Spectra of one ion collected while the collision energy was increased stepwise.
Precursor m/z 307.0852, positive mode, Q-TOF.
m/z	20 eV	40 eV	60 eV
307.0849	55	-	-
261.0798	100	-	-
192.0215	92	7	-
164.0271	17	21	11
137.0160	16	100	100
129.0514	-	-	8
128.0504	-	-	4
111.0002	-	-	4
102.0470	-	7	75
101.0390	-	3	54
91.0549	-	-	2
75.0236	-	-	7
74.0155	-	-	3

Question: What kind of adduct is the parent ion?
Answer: [M+H]+
Question: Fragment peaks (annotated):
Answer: 261.0798 C14H14ClN2O+, 192.0215 C10H7ClNO+, 164.0271 C9H7ClN+
Question: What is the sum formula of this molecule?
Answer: C15H15ClN2O3
Question: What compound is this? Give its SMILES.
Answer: O=C(O)C1CCCN1Cc1coc(-c2cccc(Cl)c2)n1
